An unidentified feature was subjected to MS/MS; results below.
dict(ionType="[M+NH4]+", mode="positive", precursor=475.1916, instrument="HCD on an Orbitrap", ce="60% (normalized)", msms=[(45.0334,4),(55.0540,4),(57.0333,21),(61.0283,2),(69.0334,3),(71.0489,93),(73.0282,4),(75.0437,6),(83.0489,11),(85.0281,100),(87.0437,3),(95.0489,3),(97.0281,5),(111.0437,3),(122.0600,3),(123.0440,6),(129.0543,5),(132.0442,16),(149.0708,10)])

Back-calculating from [M+NH4]+, 475.1916 - 18.0338 yields a neutral mass of 457.1578 Da.
The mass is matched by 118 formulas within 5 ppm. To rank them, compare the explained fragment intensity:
C20H26F2N3O5P -0.1 ppm, 100%
C21H26ClF2N3O4 -0.5 ppm, 100%
C25H29ClNO3P +0.9 ppm, 100%
C19H22F3N5O5 +1.0 ppm, 100%
C20H27NO11 -1.4 ppm, 100%
Rather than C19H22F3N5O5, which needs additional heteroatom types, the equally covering C20H27NO11 is selected (-1.4 ppm, RDBE 8).
So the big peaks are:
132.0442 C8H6NO+, loss of C12H25NO10
85.0281 C4H5O2+, loss of C16H26N2O9
83.0489 C5H7O+, loss of C15H24N2O10
71.0489 C4H7O+, loss of C16H24N2O10
57.0333 C3H5O+, loss of C17H26N2O10
Proposed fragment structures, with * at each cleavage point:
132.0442 *C(C#N)c1ccc(O)cc1
85.0281 *C(C)C(O)C(*)O
57.0333 *C(C)C(*)O
Into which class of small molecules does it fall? Carbohydrates and carbohydrate conjugates
Assigned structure CC1OC(OC2C(OC(C#N)c3ccc(O)cc3)OC(CO)C(O)C2O)C(O)C(O)C1O; molecular formula C20H27NO11.
